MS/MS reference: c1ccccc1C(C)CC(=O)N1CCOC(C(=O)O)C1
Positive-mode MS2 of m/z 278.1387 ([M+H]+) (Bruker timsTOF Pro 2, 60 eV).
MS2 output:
strong (>30%): 105.071 77.039 103.055
medium (5-30%): 79.055 86.061 91.055
Ion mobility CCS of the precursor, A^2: 160.8
